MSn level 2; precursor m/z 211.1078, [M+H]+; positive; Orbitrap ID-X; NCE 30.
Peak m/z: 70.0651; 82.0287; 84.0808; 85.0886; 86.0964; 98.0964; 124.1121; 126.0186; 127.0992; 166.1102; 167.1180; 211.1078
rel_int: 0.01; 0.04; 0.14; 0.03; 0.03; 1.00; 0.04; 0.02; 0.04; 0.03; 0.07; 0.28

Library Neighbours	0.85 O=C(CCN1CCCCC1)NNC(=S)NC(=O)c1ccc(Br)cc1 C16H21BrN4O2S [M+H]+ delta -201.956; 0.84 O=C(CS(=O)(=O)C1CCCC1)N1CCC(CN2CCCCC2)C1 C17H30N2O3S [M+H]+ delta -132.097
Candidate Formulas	C10H14N2O3 (+0.4 ppm), C8H16F2N2S (+1.4 ppm), C5H15ClN6O (+4.5 ppm)
Formula	C10H14N2O3
Diagnostic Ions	84.0808 = tetrahydropyridinium (piperidine type)
Name	5-(Piperidin-1-ylmethyl)isoxazole-3-carboxylic acid
Smiles	O=C(O)c1cc(CN2CCCCC2)on1
